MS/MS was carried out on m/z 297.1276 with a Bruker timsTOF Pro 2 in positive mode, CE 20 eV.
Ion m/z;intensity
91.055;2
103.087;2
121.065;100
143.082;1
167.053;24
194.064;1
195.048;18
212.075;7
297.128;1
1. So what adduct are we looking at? [M+H]+
2. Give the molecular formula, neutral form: C14H20N2O3S
3. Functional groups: amide; imide; methoxy; urea; thioether; benzene ring
4. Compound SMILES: CCCNC(=O)NC(=O)CSCc1cccc(OC)c1
